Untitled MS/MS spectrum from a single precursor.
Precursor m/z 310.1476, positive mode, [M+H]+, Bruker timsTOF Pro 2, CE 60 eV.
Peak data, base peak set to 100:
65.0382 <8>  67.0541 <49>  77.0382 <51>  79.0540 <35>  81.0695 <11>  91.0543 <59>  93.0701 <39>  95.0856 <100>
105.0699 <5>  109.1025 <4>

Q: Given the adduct [M+H]+, what is the neutral mass? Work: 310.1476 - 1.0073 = 309.1403 Da.
Mass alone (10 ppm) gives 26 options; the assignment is C16H23NO3S, error +1.5 ppm, RDBE 6.
Formulas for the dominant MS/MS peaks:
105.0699 C8H9+, loss of C8H15NO3S
95.0856 C7H11+, loss of C9H13NO3S
93.0701 C7H9+, loss of C9H15NO3S
91.0543 C7H7+, loss of C9H17NO3S
81.0695 C6H9+, loss of C10H15NO3S
79.0540 C6H7+, loss of C10H17NO3S
77.0382 C6H5+, loss of C10H19NO3S; phenyl
67.0541 C5H7+, loss of C11H17NO3S
65.0382 C5H5+, loss of C11H19NO3S
The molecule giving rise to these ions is Cc1cccc(S(=O)(=O)NC2CCCC23CCOCC3)c1 (C16H23NO3S).
